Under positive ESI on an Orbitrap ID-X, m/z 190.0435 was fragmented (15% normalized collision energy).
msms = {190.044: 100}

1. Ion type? [M+H]+
2. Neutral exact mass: 189.0361
3. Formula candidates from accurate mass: C9H7N3S (+0.8 ppm), C8H9ClFNO (+2.9 ppm), C5H10ClF2NO2 (-3.1 ppm), C7H9FNO2P (+3.9 ppm); 5 CHNOPSFCl formulas within 5 ppm
4. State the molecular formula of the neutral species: C9H7N3S
